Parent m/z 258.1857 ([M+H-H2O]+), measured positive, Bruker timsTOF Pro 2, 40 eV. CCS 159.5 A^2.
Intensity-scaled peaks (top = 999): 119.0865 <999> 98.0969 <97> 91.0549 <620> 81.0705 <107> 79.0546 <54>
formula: C17H25NO2
smiles: CC(C)(CC(=O)NCC1CCCC1O)c1ccccc1
name: N-{[(1R,2S)-2-hydroxycyclopentyl]methyl}-3-methyl-3-phenylbutanamide
